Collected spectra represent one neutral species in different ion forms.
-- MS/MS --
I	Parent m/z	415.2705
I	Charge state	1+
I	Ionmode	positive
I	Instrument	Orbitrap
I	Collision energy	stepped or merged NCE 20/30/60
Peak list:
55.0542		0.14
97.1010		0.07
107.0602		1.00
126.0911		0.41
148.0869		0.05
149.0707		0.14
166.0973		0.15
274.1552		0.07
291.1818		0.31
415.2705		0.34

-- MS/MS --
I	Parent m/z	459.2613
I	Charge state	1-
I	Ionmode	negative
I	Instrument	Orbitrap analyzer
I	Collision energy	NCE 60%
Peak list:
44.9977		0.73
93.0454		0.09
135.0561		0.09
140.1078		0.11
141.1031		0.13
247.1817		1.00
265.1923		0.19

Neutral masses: 414.2632 from 415.2705 as [M+H]+, 414.2631 from 459.2613 as [M+HCOO]-.
1. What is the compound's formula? C23H34N4O3
2. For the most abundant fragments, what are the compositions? from the [M+HCOO]- precursor, 265.1923 C15H25N2O2-; 247.1817 C15H23N2O-; 141.1031 C7H13N2O-; 140.1078 C8H14NO-; 93.0454 C5H5N2-
3. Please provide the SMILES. CC(=O)Nc1ccc(CNC(=O)C2CCC(NC(=O)CC3CCCCC3)CC2)cn1
